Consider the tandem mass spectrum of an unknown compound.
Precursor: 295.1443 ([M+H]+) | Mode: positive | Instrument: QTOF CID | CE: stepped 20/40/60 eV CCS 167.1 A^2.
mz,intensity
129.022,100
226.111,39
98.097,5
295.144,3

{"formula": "C13H19ClN6", "smiles": "c1(CN2CCC(Cn3cncn3)CC2)c(Cl)cnn1C"}
